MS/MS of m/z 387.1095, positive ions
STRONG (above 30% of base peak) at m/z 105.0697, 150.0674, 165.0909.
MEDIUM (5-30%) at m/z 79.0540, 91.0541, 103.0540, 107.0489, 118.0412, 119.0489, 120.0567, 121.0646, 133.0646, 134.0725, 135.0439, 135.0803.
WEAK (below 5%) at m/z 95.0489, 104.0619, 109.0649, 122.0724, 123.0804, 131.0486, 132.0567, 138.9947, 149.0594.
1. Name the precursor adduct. [M+H]+
2. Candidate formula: C20H19ClN2O4
3. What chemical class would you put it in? Benzenoids / Benzene and substituted derivatives
4. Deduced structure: c1(CCNC(=O)c2cc(-c3ccccc3Cl)on2)ccc(OC)c(OC)c1
5. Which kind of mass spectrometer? Orbitrap ID-X
6. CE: 60% (normalized)
